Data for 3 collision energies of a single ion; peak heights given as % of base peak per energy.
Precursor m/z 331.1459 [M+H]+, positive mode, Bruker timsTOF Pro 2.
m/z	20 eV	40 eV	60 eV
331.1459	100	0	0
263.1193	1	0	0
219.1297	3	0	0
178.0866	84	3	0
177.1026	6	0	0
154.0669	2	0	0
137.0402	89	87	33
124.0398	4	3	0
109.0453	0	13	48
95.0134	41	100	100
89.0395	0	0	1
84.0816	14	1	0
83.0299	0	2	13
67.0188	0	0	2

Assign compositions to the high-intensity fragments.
178.0866 C10H12NO2+, 137.0402 C8H6FO+, 109.0453 C7H6F+, 84.0816 C5H10N+
Deduce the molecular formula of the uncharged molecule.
C18H19FN2O3
Structure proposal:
Cc1ccc(F)c(C(=O)NC2CCN(C(=O)c3ccoc3)CC2)c1
Record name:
2-fluoro-N-[1-(furan-3-carbonyl)piperidin-4-yl]-5-methylbenzamide
